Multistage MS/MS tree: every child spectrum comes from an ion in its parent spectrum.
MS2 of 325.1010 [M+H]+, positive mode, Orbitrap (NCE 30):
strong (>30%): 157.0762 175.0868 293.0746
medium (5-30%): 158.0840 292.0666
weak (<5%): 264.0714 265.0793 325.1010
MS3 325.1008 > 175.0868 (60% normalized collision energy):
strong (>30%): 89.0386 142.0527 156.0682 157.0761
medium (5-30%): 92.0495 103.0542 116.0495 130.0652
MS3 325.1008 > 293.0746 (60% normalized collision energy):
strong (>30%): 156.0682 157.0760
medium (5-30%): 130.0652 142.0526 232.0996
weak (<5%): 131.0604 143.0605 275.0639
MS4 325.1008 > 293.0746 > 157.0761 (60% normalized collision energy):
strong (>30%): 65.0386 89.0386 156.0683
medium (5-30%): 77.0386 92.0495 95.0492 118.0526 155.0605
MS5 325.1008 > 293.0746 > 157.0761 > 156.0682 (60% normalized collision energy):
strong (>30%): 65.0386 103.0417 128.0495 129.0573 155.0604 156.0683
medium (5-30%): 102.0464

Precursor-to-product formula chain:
C18H17N2O2S+ -(CH4O)-> C17H13N2OS+ -(C7H4OS)-> C10H9N2+ -(H)-> C10H8N2+
Q: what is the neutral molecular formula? C18H16N2O2S. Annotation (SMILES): c1cccc(SCc2nc3ccccc3nc2C)c1C(=O)OC.
